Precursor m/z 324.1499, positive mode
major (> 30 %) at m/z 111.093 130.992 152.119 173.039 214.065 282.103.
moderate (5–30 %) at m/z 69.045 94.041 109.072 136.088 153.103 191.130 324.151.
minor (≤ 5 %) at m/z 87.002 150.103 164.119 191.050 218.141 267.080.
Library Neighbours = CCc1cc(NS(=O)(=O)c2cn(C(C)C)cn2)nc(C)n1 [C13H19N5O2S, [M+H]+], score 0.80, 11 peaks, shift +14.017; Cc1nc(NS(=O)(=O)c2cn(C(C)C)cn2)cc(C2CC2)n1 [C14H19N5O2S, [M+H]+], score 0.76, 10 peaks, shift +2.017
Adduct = [M+H]+
Formula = C14H21N5O2S
Fragments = 282.103 C11H16N5O2S+; 214.065 C8H12N3O2S+; 152.119 C8H14N3+
Groups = sulfonamide; imidazole; pyrimidine
Smiles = CC(C)n1cnc(S(=O)(=O)Nc2ccnc(C(C)(C)C)n2)c1
Instrument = Bruker timsTOF Pro 2
Collision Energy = 40 eV
Ccs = 183.4
